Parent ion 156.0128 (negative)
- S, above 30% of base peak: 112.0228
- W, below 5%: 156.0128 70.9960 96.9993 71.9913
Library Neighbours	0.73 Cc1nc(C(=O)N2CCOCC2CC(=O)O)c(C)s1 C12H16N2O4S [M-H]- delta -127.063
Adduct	[M-H]-
Formula	C6H7NO2S
Groups	carboxylic acid
Smiles	Cc1nsc(C)c1C(=O)O
Instrument	Orbitrap ID-X
Collision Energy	NCE 20%
